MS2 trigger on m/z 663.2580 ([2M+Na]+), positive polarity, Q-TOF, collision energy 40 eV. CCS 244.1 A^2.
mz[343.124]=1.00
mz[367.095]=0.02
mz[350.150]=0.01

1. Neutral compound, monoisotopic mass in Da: 320.1336
2. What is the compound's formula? C17H18F2N2O2
